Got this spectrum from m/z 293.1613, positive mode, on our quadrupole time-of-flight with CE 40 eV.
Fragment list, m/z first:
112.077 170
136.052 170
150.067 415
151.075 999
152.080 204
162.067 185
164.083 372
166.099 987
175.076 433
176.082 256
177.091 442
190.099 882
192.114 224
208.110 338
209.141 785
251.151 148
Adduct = [M+H]+
Formula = C14H20N4O3
Groups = amide; methoxy; aniline nitrogen; pyridine; piperazine
Smiles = COc1ccc(NC(C)=O)c(N2CCN(C(C)=O)CC2)n1
